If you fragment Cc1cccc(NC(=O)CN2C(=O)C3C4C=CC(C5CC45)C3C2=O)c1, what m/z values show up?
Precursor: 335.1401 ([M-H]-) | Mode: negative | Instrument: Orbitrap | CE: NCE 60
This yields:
m/z 243.077 8% C13H11N2O3-; 188.071 32% C11H10NO2-; 184.076 16% C12H10NO-; 174.092 7% C11H12NO-; 163.087 5% C9H11N2O-; 145.065 7% C10H9O-; 124.040 11%; 110.024 38% C5H4NO2-; 106.066 8% C7H8N-; 96.008 100% C4H2NO2-; 82.029 12% C4H4NO-; 41.998 46% CNO-
